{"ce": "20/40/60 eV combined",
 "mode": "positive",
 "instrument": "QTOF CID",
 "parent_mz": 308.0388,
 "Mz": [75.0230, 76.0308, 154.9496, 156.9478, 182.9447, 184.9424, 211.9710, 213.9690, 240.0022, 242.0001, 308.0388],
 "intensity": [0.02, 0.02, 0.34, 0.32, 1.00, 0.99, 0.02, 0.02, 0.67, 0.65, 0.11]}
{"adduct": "[M+H]+", "formula": "C13H14BrN3O", "smiles": "O=C(NCCCn1ccnc1)c1ccccc1Br"}
